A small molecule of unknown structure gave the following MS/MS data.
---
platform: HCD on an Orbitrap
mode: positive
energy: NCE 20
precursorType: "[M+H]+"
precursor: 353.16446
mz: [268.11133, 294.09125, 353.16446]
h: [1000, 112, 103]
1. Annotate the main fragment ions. 294.09125 C13H16N3O3S+, 268.11133 C12H18N3O2S+
2. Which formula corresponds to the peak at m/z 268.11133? C12H18N3O2S+
3. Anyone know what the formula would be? C16H24N4O3S
4. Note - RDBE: 7
5. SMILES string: CC(C)NC(=O)NS(=O)(=O)c1cnccc1NC1CC2CCC1C2
